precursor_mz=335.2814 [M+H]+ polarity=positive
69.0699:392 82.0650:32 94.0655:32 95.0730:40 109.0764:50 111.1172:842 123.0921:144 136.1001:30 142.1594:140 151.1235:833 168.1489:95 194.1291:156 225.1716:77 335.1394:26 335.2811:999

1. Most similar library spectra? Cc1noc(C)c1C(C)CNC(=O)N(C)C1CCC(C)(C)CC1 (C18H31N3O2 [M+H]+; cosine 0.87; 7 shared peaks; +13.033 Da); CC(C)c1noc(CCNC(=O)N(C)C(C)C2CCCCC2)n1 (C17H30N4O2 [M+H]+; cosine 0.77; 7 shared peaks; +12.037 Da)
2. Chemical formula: C19H34N4O
3. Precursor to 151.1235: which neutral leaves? C10H20N2O
4. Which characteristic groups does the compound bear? urea, pyrazole
5. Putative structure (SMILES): Cc1nn(C)c(C)c1CC(C)NC(=O)N(C)C(C)C1CCCCC1
6. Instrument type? Bruker timsTOF Pro 2
7. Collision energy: stepped 20/40/60 eV
8. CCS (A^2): 184.5
